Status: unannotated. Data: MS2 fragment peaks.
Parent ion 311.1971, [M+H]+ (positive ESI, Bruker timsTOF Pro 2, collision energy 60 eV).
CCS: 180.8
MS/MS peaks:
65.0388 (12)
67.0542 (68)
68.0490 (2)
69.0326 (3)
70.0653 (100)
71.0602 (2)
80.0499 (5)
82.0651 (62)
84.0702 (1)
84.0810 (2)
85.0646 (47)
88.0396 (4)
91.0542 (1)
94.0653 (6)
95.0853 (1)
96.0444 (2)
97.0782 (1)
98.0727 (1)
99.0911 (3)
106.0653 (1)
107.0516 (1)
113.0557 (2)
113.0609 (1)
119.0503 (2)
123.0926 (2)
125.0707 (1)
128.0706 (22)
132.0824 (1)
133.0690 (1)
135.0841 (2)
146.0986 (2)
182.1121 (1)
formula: C16H26N2O4
smiles: O=C(O)CN(CC1CC1)C1CC(NC(=O)C2CCCOC2)C1
name: 2-[(cyclopropylmethyl)[3-(oxane-3-amido)cyclobutyl]amino]acetic acid
